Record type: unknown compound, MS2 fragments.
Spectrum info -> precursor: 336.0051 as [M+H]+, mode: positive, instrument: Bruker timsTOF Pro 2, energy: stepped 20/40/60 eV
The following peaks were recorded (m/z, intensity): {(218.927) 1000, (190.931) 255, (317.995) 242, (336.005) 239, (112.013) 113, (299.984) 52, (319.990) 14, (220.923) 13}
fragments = 317.995 C12H11BrF2NO2+; 299.984 C12H9BrF2NO+; 218.927 C7H2BrF2O+; 190.931 C6H2BrF2+; 112.013 C6H2F2+
neutral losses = H2O (water) to 317.995, H4O2 (two waters) to 299.984
formula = C12H12BrF2NO3
rdbe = 6
smiles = c1(Br)cc(F)cc(C(=O)N2CC(O)CC(O)C2)c1F
